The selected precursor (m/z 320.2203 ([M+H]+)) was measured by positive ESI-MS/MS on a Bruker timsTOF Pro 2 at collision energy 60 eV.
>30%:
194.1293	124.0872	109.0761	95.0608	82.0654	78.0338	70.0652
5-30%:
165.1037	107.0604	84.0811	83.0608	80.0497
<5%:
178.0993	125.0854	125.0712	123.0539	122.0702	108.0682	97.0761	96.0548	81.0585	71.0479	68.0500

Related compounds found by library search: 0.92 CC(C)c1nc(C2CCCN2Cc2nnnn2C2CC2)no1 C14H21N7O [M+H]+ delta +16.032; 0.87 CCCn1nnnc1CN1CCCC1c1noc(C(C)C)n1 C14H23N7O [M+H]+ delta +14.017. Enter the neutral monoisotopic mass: 319.2121. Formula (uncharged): C15H25N7O. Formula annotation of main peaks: 194.1293 C10H16N3O+; 124.0872 C6H10N3+; 95.0608 C5H7N2+; 82.0654 C5H8N+; 70.0652 C4H8N+. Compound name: 1-butyl-5-({2-[5-(propan-2-yl)-1,2,4-oxadiazol-3-yl]pyrrolidin-1-yl}methyl)-1H-1,2,3,4-tetrazole. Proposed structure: c1(C2CCCN2Cc2nnnn2CCCC)noc(C(C)C)n1.
